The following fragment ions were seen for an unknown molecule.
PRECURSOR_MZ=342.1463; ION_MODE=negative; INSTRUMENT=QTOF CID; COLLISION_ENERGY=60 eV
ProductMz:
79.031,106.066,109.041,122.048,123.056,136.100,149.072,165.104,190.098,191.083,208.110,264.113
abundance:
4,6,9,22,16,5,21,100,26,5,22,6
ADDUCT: [M-H]-
FORMULA: C18H21N3O4
SMILES: Cc1nc(C(C)(C)C)[nH]c(=O)c1C(=O)NCc1ccc(C(=O)O)cc1
